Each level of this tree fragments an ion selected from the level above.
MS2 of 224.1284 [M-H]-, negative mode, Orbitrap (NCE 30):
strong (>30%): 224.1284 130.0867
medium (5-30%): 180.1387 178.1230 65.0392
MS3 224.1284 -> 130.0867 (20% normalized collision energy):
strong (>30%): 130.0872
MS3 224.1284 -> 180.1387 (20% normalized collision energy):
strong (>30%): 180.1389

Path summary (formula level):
C12H18NO3- -(C6H6O)-> C6H12NO2-
C12H18NO3- -(CO2)-> C11H18NO-
FORMULA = C12H19NO3
SMILES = CC(C)(C)C(NC(=O)C1CC=CC1)C(=O)O
